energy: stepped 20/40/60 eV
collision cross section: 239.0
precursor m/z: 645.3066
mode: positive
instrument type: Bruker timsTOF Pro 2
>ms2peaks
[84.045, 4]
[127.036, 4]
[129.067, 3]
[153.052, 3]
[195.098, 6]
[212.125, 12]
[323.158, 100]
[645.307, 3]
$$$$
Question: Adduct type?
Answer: [2M+H]+
Question: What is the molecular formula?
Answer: C17H20F2N2O2
Question: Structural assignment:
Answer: O=C1CCC(C(=O)NCC2(c3c(F)cccc3F)CCCC2)N1
